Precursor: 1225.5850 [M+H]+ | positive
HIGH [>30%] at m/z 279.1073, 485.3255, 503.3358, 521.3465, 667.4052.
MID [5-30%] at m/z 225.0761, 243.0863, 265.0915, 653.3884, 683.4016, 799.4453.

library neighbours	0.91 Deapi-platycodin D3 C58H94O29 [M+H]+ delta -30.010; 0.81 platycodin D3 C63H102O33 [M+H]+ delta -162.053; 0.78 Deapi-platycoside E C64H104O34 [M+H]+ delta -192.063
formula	C57H92O28
precursor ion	C57H93O28+
class	Prenol lipids / Terpene glycosides
np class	Terpenoids / Triterpenoids
name	Platycodin D
smiles	C1(OC(=O)C23CCC(C)(C)CC2C2=CCC4C5(C)CC(O)C(OC6OC(CO)C(O)C(O)C6O)C(CO)(CO)C5CCC4(C)C2(C)CC3O)OCC(O)C(O)C1OC1OC(C)C(OC2OCC(O)C(OC3OCC(O)(CO)C3O)C2O)C(O)C1O
instrument	Orbitrap ID-X
collision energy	15% (normalized)
